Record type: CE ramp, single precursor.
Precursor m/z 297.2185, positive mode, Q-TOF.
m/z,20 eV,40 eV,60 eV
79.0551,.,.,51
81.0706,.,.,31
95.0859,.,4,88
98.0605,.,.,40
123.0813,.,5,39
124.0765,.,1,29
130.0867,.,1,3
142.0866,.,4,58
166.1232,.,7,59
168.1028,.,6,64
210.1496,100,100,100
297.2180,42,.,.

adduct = [M+H]+
fragments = 210.1496 C12H20NO2+; 168.1028 C9H14NO2+; 166.1232 C10H16NO+; 142.0866 C7H12NO2+; 124.0765 C7H10NO+; 123.0813 C8H11O+; 98.0605 C5H8NO+; 95.0859 C7H11+
formula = C16H28N2O3
smiles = O=C(C1C2CCCCC21)N(CCO)CCN1CCOCC1
name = N-(2-hydroxyethyl)-N-[2-(morpholin-4-yl)ethyl]bicyclo[4.1.0]heptane-7-carboxamide
